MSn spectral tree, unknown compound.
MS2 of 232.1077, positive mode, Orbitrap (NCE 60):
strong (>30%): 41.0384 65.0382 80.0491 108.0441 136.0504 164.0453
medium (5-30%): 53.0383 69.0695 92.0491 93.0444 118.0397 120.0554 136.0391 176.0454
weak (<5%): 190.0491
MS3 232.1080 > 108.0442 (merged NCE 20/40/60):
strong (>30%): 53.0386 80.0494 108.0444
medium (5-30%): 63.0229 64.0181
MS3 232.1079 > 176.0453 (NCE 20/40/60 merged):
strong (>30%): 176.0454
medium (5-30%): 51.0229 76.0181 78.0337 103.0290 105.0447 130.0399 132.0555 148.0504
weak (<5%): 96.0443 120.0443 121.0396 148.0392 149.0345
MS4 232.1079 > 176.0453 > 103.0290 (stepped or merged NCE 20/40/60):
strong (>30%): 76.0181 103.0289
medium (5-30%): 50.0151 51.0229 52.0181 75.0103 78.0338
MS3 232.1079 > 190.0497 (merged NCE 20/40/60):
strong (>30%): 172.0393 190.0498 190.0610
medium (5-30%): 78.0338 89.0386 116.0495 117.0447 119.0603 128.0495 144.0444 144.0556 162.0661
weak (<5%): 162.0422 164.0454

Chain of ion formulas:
C12H14N3O2+ -(C4H8)-> C8H6N3O2+ -(C2H3NO2)-> C6H3N2+
adduct: [M+H]+
formula: C12H13N3O2
smiles: CC(C1CC1)n1ncc2cc(C(=O)O)cnc21
name: 1-(1-cyclopropylethyl)-1H-pyrazolo[3,4-b]pyridine-5-carboxylic acid
